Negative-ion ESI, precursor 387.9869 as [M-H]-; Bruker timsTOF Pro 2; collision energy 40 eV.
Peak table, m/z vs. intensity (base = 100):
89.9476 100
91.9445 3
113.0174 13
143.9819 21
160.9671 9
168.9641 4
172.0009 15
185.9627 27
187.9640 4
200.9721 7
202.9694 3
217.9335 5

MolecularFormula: C13H13Cl2N5OS2. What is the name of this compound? 2-{[5-(cyclopropylamino)-1,3,4-thiadiazol-2-yl]sulfanyl}-N-(3,5-dichloropyridin-2-yl)propanamide. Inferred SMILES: CC(Sc1nnc(NC2CC2)s1)C(=O)Nc1ncc(Cl)cc1Cl.
